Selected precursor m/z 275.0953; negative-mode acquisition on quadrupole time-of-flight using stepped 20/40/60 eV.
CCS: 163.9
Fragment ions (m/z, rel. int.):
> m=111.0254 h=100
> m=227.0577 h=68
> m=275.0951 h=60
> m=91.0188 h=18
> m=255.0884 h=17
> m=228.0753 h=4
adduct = [M-H]-
fragments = 255.0884 C13H11N4O2-, 227.0577 C11H7N4O2-, 111.0254 C6H4FO-, 91.0188 C6H3O-
formula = C13H13FN4O2
groups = amide, phenol, benzene ring, aryl fluoride
smiles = n1nc(NC(=O)c2c(O)cccc2F)n2c1CCCC2
